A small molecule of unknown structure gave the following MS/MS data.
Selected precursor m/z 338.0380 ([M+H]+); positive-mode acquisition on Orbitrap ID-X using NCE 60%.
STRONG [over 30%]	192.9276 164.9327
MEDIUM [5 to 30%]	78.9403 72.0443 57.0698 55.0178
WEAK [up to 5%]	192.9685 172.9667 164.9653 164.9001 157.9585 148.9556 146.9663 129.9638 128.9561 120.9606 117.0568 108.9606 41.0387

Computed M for [M+H]+: 338.0380 - 1.0073 = 337.0307
Formula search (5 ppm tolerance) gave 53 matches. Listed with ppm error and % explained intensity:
C13H17Cl2NO3S +0.3 ppm, 99%
C12H17ClNO4PS +0.8 ppm, 99%
C8H14ClF2N3O5S -1.0 ppm, 63%
C9H18ClFNO5PS -2.6 ppm, 57%
C7H18Cl2N5O2PS +3.4 ppm, 57%
Coverage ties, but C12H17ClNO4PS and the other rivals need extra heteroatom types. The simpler C13H17Cl2NO3S is right (+0.3 ppm; RDBE 5).
Explained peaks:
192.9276 C6H3Cl2OS+, loss of C7H15NO2
164.9327 C5H3Cl2S+, loss of C8H15NO3
72.0443 C3H6NO+, loss of C10H12Cl2O2S
57.0698 C4H9+, loss of C9H9Cl2NO3S; butyl cation
55.0178 C3H3O+, loss of C10H15Cl2NO2S
Fragment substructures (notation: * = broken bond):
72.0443 *CCC(=O)N*
57.0698 *C(C)(C)C
55.0178 *CCC(*)=O
Verdict: O=S(=O)(CCC(=O)NC(C)(C)C)c1cc(Cl)ccc1Cl (formula C13H17Cl2NO3S).
